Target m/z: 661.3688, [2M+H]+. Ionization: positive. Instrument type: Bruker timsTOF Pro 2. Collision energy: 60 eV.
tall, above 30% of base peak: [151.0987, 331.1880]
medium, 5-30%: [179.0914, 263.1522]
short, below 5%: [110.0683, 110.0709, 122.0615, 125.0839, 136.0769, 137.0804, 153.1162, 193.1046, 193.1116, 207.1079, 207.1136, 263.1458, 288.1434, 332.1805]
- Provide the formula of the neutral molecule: C16H22N6O2
- Assign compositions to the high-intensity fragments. 331.1880 C16H23N6O2+; 207.1136 C11H15N2O2+; 179.0914 C8H11N4O+; 151.0987 C7H11N4+; 122.0615 C7H8NO+
- Can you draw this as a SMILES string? COc1ncccc1CCNC(=O)C1Cn2c(C)nnc2CN1C
